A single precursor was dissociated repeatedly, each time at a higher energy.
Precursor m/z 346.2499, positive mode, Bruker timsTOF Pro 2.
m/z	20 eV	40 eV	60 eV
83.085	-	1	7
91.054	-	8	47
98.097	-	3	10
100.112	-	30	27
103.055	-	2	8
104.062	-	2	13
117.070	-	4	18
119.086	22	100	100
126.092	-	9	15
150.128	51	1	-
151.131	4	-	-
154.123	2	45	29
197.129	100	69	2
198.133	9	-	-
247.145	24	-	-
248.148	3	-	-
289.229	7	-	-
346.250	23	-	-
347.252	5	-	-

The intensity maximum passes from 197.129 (C10H17N2O2+) at low energy to 119.086 (C9H11+) at high energy.
Question: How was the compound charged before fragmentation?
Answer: [M+H]+
Question: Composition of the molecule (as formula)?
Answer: C20H31N3O2
Question: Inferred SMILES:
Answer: CCc1ccc(CN(C)C(=O)NCCC(=O)N2CCCCCC2)cc1
Question: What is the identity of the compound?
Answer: 1-[3-(azepan-1-yl)-3-oxopropyl]-3-[(4-ethylphenyl)methyl]-3-methylurea
